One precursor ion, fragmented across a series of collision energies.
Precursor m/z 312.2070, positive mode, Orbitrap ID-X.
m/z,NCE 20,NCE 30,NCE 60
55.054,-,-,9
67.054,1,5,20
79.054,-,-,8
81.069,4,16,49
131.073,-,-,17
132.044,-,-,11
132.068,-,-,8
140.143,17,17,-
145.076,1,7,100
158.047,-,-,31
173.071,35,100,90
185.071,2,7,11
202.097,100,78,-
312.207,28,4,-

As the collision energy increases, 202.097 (C11H12N3O+) gives way to 145.076 (C9H9N2+) as the dominant ion.
Adduct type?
[M+H]+
Main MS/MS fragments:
202.097 C11H12N3O+, 185.071 C11H9N2O+, 173.071 C10H9N2O+, 158.047 C9H6N2O+, 145.076 C9H9N2+, 140.143 C9H18N+, 131.073 C9H9N+, 81.069 C6H9+
Neutral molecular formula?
C19H25N3O
Structural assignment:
c12ccc(NC(=O)N3CC4CCCCCCC43)cc1n(C)cc2
